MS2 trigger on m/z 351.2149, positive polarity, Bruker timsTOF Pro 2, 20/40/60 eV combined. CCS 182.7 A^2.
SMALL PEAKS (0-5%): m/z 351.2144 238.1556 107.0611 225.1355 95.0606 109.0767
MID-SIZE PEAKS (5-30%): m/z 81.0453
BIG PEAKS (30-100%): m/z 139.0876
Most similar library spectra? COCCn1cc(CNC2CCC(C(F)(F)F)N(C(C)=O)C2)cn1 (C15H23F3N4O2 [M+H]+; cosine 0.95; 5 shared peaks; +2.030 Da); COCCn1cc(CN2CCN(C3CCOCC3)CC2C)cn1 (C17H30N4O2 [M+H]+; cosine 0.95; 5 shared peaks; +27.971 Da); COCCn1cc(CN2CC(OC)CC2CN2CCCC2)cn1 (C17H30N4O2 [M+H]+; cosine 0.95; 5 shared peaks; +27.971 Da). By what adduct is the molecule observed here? [M+H]+. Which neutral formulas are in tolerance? C24H30S (+2.3 ppm), C16H26N6O3 (+2.8 ppm), C13H30N6O3S (-6.8 ppm), C13H27F5N4O (-8.2 ppm), C17H35O3PS (+9.1 ppm); 31 CHNOPSFCl formulas within 10 ppm. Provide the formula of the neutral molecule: C16H26N6O3. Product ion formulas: 139.0876 C7H11N2O+; 81.0453 C4H5N2+. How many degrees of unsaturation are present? 7. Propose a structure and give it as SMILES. CCn1c(C2CC(OC)CN2Cc2cnn(CCOC)c2)n[nH]c1=O.
